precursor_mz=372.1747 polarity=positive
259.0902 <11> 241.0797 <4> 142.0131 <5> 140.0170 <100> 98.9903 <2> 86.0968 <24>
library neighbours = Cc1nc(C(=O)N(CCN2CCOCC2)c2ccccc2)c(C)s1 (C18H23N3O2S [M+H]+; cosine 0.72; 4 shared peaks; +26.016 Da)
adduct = [M+H]+
neutral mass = 371.1667
candidate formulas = C20H25N3O2S (+1.8 ppm), C13H25F3N5O2P (-6.4 ppm), C16H29Cl2F2N3 (-8.7 ppm); 71 CHNOPSFCl formulas within 10 ppm
formula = C20H25N3O2S
fragments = 259.0902 C14H15N2OS+; 241.0797 C14H13N2S+; 140.0170 C6H6NOS+; 86.0968 C5H12N+
smiles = Cc1nc(C(=O)NC(Cc2ccccc2)C(=O)N2CCCCC2)c(C)s1
name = 2,5-dimethyl-N-[1-oxo-3-phenyl-1-(piperidin-1-yl)propan-2-yl]-1,3-thiazole-4-carboxamide
instrument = Bruker timsTOF Pro 2
collision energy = 40 eV
ccs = 190.1
